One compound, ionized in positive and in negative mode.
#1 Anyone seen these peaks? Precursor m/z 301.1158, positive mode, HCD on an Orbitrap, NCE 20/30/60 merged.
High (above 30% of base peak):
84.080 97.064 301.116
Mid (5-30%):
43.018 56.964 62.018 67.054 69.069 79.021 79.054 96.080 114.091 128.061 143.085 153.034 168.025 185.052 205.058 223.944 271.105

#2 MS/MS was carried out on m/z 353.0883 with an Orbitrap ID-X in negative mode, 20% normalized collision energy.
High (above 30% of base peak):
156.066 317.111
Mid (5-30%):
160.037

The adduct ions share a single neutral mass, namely 318.1191 from 301.1158 as [M+H-H2O]+, 318.1189 from 353.0883 as [M+Cl]-.
{"formula": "C14H17F3N2O3", "fragments": "from the [M+Cl]- precursor, 317.111 C14H16F3N2O3-; 160.037 C7H5F3N-", "smiles": "FC(F)(F)c1ccccc1NC(=O)NCC1(O)CCOCC1"}
